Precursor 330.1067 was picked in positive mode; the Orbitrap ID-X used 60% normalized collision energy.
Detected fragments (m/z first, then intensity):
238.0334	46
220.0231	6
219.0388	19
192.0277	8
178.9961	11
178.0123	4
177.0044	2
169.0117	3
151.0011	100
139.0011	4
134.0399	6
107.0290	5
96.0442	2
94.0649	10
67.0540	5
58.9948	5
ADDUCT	[M+H]+
FORMULA	C17H16FN3OS
SMILES	Cc1nc(C(=O)NCCn2cccc2)c(-c2ccc(F)cc2)s1
